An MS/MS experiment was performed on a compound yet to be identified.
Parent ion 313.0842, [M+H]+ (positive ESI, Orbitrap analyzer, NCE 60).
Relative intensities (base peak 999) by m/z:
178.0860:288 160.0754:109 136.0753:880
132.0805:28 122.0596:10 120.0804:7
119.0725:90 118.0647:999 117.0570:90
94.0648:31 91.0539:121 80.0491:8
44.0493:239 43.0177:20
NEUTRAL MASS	312.0780
PRECURSOR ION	C13H17N2O5S+
FRAGMENTS	160.0754 C10H10NO+, 118.0647 C8H8N+, 117.0570 C8H7N+, 91.0539 C7H7+, 44.0493 C2H6N+
DIAGNOSTIC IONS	91.0539 = benzyl/tropylium
FORMULA	C13H16N2O5S
RDBE	7
GROUPS	carboxylic acid; amide; sulfonamide; benzene ring
SMILES	CC(=O)N1CCc2ccc(S(=O)(=O)N(C)CC(=O)O)cc21
